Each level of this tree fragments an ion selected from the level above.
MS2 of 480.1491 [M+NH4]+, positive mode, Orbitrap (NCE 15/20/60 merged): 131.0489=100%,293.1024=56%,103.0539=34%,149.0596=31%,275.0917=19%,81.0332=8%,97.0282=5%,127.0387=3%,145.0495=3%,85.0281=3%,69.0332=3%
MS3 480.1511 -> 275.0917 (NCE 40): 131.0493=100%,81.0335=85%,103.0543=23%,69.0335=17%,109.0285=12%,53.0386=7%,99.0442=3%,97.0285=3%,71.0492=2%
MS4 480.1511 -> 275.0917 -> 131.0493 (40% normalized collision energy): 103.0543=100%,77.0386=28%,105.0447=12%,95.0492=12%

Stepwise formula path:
C22H26NO11+ -(C7H11NO6)-> C15H15O5+ -(C6H8O4)-> C9H7O+
formula: C22H22O11
class: Tannins
name: 1-O-Galloyl-6-O-cinnamoylglucose
smiles: O=C(C=Cc1ccccc1)OCC1OC(OC(=O)c2cc(O)c(O)c(O)c2)C(O)C(O)C1O
